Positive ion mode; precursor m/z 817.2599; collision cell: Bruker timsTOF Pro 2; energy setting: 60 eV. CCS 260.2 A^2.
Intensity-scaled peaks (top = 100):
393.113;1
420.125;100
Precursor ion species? [2M+Na]+
What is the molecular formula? C20H17F2N5O2
Rings/DBs: 14
